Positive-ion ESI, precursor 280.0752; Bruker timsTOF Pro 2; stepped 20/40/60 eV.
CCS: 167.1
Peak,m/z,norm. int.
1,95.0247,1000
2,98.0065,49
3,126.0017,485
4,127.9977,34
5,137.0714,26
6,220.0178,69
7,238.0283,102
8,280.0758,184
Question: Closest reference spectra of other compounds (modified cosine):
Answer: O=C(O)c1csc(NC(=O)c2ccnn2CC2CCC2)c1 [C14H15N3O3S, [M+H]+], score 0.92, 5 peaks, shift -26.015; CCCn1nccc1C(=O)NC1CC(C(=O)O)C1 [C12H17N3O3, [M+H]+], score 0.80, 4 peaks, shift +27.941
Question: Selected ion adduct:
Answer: [M+H]+
Question: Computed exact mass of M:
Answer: 279.0678
Question: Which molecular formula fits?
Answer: C12H13N3O3S
Question: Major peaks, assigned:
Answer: 238.0283 C9H8N3O3S+, 126.0017 C5H4NOS+, 95.0247 C4H3N2O+
Question: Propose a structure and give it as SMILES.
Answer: s1cc(C(=O)O)cc1NC(=O)c1ccnn1CCC
